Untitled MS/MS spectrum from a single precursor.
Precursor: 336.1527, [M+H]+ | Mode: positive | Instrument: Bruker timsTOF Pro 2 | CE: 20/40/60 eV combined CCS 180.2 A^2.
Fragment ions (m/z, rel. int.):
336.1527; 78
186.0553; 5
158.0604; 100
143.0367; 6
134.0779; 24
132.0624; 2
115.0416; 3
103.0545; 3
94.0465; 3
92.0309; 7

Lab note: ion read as [M+H]+, so M = 336.1527 - 1.0073 = 335.1454 Da.
Against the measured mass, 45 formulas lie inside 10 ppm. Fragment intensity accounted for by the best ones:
C12H22F5N3S -0.1 ppm, 96%
C17H19F2N3O2 +2.7 ppm, 100%
C17H22FN3OS -4.0 ppm, 97%
C12H20ClF2N7 +5.2 ppm, 100%
Although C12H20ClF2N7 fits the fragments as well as C17H19F2N3O2 does, the formula is C17H19F2N3O2 (+2.7 ppm, RDBE 9).
MS2 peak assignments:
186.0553 C11H8NO2+, loss of C6H12F2N2
158.0604 C10H8NO+, loss of C7H12F2N2O
143.0367 C9H5NO+, loss of C8H15F2N2O
134.0779 C6H10F2N+, loss of C11H10N2O2
92.0309 C3H4F2N+, loss of C14H16N2O2
Compound: COc1ccc2nc(C(=O)NC3CCN(CC(F)F)C3)ccc2c1; Formula: C17H19F2N3O2
